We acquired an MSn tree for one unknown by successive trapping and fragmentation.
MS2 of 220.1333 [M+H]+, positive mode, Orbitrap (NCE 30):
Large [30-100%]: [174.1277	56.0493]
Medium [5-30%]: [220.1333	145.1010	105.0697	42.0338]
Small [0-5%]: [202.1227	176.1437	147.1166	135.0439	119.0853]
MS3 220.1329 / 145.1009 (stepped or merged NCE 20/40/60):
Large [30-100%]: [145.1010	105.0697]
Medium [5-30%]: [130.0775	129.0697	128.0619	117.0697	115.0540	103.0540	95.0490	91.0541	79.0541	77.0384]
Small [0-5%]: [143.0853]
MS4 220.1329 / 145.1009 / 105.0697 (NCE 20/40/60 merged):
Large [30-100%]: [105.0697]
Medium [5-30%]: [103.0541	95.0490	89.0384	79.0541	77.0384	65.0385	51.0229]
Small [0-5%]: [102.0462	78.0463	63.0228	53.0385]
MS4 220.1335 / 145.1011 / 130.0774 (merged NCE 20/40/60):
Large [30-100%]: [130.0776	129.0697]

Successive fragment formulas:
C13H18NO2+, minus C2H5NO2 gives C11H13+, minus C3H4 gives C8H9+
C13H18NO2+, minus C2H5NO2 gives C11H13+, minus CH3 gives C10H10+
Deduce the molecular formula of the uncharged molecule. C13H17NO2
Give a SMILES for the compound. C(=O)(O)C1(c2cccc(C)c2)CCNCC1
Name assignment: 4-(3-methylphenyl)piperidine-4-carboxylic acid
